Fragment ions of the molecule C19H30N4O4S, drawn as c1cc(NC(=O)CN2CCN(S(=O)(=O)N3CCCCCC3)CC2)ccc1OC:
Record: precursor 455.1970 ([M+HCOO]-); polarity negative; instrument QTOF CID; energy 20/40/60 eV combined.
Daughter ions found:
mz,intensity
125.072,5
134.024,44
232.105,8
232.109,34
232.115,14
310.086,5
409.192,100
410.202,6
CCS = 207.9
